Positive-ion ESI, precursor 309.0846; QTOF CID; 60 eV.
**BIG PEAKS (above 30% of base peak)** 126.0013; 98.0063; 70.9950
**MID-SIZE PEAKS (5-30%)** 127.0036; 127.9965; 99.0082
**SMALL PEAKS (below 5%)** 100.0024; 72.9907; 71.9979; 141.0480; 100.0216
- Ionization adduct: [M+H]+
- Which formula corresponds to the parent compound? C13H16N4OS2
- Which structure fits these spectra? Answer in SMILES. Cc1ncsc1C(=O)N1CCN(c2nc(C)cs2)CC1
